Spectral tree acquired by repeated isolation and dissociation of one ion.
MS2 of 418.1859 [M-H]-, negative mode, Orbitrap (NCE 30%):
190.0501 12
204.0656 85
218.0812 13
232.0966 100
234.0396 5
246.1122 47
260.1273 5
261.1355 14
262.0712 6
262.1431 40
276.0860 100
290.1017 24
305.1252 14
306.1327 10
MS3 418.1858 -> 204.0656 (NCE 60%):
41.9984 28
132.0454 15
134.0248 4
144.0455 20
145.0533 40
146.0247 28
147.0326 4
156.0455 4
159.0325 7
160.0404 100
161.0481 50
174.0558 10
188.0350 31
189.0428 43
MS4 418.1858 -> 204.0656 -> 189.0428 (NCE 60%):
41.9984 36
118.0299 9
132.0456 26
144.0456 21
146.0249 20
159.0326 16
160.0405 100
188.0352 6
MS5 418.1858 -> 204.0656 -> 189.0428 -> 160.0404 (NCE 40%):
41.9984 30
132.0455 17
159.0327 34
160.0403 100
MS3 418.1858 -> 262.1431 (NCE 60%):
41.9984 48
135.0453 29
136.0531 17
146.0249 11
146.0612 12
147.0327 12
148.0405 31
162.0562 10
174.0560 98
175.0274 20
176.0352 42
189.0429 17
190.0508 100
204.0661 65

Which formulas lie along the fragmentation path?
C22H28NO7- -(C11H18O4)-> C11H10NO3- -(CH3)-> C10H7NO3- -(CHO)-> C9H6NO2-
C22H28NO7- -(C7H8O4)-> C15H20NO3-
What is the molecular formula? C22H29NO7
SMILES: CCC(C)C(C(=O)O)N1Cc2c(OCC=C(C)C)c(C)c(OC)c(C(=O)O)c2C1=O
